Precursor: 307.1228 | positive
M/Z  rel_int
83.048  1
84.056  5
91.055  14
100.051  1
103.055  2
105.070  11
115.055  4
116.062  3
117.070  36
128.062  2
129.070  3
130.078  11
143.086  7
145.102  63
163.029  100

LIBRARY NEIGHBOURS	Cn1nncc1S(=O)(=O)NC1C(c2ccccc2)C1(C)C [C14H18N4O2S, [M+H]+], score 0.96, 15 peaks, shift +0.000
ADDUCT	[M+H]+
FORMULA	C14H18N4O2S
NAME	1-methyl-N-[(1,2,3,4-tetrahydronaphthalen-1-yl)methyl]-1H-1,2,3-triazole-5-sulfonamide
SMILES	Cn1nncc1S(=O)(=O)NCC1CCCc2ccccc21
INSTRUMENT	Bruker timsTOF Pro 2
COLLISION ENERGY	40 eV
CCS	165.3
